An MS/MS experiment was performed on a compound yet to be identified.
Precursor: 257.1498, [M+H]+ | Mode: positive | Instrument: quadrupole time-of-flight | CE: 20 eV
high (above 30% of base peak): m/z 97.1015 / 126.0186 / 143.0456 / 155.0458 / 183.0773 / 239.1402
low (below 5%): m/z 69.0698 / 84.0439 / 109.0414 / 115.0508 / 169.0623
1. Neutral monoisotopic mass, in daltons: 256.1423
2. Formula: C12H20N2O4
3. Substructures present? amide, alcohol, methoxy
4. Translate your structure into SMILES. COc1cc(C(=O)NCC(O)CC(C)(C)C)on1
5. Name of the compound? N-(2-hydroxy-4,4-dimethylpentyl)-3-methoxy-1,2-oxazole-5-carboxamide
